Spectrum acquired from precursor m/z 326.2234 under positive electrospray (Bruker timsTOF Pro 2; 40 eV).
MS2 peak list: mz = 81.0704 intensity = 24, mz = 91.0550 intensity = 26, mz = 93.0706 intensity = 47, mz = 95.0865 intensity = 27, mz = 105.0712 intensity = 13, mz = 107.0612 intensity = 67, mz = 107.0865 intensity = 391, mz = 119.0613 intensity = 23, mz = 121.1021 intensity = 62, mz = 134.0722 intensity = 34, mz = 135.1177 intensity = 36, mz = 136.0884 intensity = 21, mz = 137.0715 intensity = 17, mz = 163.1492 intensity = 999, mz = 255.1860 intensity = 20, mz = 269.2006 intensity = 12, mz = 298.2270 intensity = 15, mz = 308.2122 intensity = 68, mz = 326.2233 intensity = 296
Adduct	[M+H]+
Neutral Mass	325.2154
Precursor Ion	C20H28N3O+
Fragments	308.2122 C20H26N3+, 163.1492 C12H19+, 135.1177 C10H15+, 134.0722 C7H8N3+, 121.1021 C9H13+, 107.0865 C8H11+, 107.0612 C6H7N2+
Neutral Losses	H2O (water) to 308.2122
Formula	C20H27N3O
Rdbe	9
Groups	amide, pyrimidine
Smiles	C12CC3(C)CC(C)(C1)CC(C(=O)N1CCc4ncncc4C1)(C2)C3
